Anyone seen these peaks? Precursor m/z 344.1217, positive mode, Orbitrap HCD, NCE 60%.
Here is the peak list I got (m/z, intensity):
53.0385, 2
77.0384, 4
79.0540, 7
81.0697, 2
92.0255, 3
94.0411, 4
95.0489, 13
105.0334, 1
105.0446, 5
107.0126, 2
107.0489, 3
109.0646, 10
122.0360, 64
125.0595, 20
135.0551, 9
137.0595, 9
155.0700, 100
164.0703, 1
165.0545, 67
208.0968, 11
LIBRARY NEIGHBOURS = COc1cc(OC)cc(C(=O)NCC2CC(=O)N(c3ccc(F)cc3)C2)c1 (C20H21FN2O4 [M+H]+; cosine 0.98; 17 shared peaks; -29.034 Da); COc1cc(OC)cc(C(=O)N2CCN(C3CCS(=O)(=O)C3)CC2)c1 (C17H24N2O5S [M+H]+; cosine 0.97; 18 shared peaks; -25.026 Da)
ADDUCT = [M+H]+
FORMULA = C15H16F3N3O3
FRAGMENTS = 208.0968 C11H14NO3+, 165.0545 C9H9O3+, 125.0595 C7H9O2+, 109.0646 C7H9O+, 95.0489 C6H7O+
GROUPS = amide, methoxy, benzene ring, pyrazole, trifluoromethyl
SMILES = COc1cc(OC)cc(C(=O)NCCn2ccc(C(F)(F)F)n2)c1
